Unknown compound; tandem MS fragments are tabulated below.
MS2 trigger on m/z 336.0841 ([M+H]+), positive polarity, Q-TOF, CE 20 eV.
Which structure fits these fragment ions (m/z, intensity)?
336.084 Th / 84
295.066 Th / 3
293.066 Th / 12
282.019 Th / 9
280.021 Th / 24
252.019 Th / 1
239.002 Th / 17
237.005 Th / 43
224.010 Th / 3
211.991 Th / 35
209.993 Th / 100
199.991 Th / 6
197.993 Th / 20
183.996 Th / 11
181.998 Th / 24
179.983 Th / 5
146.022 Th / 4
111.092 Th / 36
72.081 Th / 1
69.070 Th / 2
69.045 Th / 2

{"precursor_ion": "C12H14ClF3N5O+", "formula": "C12H13ClF3N5O", "smiles": "n1(Cc2nnnn2CCCC)cc(C(F)(F)F)cc(Cl)c1=O", "name": "1-[(1-butyl-1H-1,2,3,4-tetrazol-5-yl)methyl]-3-chloro-5-(trifluoromethyl)-1,2-dihydropyridin-2-one"}
